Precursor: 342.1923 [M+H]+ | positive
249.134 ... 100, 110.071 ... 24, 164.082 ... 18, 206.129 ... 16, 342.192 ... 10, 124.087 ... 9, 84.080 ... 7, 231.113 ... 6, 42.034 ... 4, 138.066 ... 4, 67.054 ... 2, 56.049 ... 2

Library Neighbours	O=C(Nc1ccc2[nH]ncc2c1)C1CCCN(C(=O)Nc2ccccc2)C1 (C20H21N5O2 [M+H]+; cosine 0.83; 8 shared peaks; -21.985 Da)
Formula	C18H23N5O2
Diagnostic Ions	84.080 = tetrahydropyridinium (piperidine type)
Groups	amide; urea; benzene ring; piperidine; pyrazole
Smiles	Cn1cc(N(C)C(=O)C2CCCN(C(=O)Nc3ccccc3)C2)cn1
Instrument	Orbitrap ID-X
Collision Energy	NCE 15/20/60 merged
